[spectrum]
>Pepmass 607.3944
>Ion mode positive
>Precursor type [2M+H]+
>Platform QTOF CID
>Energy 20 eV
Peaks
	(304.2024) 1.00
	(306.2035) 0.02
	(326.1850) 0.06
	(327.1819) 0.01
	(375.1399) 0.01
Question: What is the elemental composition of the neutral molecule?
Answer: C17H25N3O2
Question: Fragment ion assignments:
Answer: 304.2024 C17H26N3O2+
